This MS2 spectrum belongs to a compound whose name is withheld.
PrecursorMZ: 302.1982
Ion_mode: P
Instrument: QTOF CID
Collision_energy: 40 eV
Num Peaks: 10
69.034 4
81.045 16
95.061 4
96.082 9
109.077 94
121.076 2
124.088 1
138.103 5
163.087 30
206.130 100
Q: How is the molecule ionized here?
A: [M+H]+
Q: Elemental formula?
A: C16H23N5O
Q: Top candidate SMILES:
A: CCn1ccnc1CN1CCCC(c2noc(C3CC3)n2)C1
